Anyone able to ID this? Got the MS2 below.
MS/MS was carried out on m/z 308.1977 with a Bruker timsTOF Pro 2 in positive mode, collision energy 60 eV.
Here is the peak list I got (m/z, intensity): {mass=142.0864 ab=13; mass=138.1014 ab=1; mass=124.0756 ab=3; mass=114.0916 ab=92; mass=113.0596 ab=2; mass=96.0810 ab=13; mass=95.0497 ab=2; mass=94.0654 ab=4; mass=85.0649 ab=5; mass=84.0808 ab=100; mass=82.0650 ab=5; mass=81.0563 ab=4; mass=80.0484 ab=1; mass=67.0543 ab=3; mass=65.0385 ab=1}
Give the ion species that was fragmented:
[M+H]+
State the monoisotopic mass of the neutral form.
307.1896
What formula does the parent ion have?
C16H26N3O3+
Write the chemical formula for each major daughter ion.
142.0864 C7H12NO2+; 114.0916 C6H12NO+; 84.0808 C5H10N+
Can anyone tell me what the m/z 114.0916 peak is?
C6H12NO+
Formula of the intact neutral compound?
C16H25N3O3
Propose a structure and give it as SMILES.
CC(C)(C)OC(=O)C1(C)CCCN1Cc1noc(C2CC2)n1
